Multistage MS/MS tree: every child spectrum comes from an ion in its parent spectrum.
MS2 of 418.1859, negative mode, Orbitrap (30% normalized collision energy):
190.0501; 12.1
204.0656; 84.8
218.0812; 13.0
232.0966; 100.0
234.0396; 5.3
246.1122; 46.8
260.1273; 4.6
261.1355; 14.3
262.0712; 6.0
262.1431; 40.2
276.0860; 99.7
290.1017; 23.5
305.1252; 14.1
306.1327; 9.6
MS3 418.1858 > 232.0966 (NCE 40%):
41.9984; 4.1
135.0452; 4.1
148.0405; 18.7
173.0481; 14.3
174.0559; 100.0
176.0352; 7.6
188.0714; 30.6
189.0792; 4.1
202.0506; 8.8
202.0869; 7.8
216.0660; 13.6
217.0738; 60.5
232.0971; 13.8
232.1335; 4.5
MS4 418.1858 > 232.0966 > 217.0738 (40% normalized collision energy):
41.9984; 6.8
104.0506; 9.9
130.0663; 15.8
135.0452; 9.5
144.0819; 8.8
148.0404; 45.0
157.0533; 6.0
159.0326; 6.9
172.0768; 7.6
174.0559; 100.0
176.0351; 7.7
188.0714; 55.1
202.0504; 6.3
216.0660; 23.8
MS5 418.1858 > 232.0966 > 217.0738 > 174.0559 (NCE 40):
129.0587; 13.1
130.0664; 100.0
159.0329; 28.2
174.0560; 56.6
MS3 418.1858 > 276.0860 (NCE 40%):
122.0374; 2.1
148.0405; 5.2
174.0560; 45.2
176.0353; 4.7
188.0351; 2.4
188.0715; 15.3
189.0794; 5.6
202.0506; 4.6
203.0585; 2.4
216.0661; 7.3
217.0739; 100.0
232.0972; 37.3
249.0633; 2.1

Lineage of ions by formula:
C22H28NO7- -(C8H14O2)-> C14H14NO5-
- Which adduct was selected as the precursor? [M-H]-
- What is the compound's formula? C22H29NO7
- How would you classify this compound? Carboxylic acids and derivatives / Amino acids, peptides, and analogues
- Which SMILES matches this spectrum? CCC(C)C(C(=O)O)N1Cc2c(OCC=C(C)C)c(C)c(OC)c(C(=O)O)c2C1=O
